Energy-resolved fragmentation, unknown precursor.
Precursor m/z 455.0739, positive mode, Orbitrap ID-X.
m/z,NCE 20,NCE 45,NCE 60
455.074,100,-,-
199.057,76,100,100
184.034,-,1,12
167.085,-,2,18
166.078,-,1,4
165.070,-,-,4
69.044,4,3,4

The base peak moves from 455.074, C24H21Cl2N2OS+, at the lowest energy to 199.057, C13H11S+, at the highest.
Adduct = [M+H]+
Fragments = 199.057 C13H11S+, 184.034 C12H8S+
Formula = C24H20Cl2N2OS
Name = Fenticonazole
Smiles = Clc1ccc(C(Cn2ccnc2)OCc2ccc(Sc3ccccc3)cc2)c(Cl)c1
